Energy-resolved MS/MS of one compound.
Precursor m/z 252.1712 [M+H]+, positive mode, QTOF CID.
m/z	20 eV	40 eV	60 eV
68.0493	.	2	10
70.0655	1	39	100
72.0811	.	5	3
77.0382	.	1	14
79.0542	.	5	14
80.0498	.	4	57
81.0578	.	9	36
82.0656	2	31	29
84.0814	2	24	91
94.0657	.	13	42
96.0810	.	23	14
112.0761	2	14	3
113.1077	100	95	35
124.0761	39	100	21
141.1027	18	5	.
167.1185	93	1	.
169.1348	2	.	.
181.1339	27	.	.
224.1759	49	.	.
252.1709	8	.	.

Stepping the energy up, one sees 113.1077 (C6H13N2+) lose its lead to 70.0655 (C4H8N+).
Elemental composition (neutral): C13H21N3O2
Structure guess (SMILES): CC(C)c1cnc(CN2CCCNC(=O)C2C)o1
